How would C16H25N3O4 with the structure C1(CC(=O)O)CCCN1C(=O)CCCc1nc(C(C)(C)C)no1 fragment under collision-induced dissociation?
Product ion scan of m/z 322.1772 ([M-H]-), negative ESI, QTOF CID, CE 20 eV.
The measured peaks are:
<peaks>
126.092,"31" C7H12NO-;
128.071,"87" C6H10NO2-;
139.088,"2" C7H11N2O-;
278.187,"90" C15H24N3O2-;
322.177,"100" C16H24N3O4-
</peaks>
CCS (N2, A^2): 196.8
